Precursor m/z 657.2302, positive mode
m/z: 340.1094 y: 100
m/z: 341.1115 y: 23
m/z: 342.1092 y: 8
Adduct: [2M+Na]+
Formula: C16H19N3O2S
Precursor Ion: C32H38N6NaO4S2+
Instrument: Bruker timsTOF Pro 2
Collision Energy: 40 eV
Ccs: 245.6
